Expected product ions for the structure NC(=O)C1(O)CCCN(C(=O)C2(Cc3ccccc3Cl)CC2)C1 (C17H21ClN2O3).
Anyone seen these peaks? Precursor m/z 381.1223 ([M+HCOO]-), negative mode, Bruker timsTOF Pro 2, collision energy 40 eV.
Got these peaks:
98.060	308
125.071	999
143.082	699
178.086	286
191.023	135
191.030	177
235.099	97
279.011	21
299.097	442
318.083	78
335.116	642
